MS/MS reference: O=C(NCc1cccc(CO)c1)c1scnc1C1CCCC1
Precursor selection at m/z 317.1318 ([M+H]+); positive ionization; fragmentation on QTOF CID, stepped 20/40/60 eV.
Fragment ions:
mz,intensity,formula
317.133,100,C17H21N2O2S+
299.122,19,C17H19N2OS+
180.048,3,C9H10NOS+
178.032,14,C9H8NOS+
165.070,2,
154.069,39,C8H12NS+
152.054,4,C8H10NS+
141.070,3,
125.037,4,
121.065,15,C8H9O+
112.022,10,C5H6NS+
105.070,60,C8H9+
103.055,4,C8H7+
98.006,17,C4H4NS+
93.069,3,C7H9+
91.055,10,C7H7+
86.007,3,C3H4NS+
79.055,4,C6H7+
77.039,11,C6H5+
70.996,2,
CCS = 177.5
